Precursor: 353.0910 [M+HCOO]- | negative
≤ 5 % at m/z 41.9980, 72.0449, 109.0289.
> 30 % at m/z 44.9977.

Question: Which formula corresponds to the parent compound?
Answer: C15H17ClN2O3
Question: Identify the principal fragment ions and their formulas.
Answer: 41.9980 CNO-
Question: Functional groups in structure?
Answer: alcohol; urea; benzene ring; furan; aryl chloride
Question: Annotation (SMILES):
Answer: O=C(NCCC(O)c1ccco1)NCc1ccc(Cl)cc1
Question: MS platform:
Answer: Orbitrap ID-X
Question: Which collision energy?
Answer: NCE 60
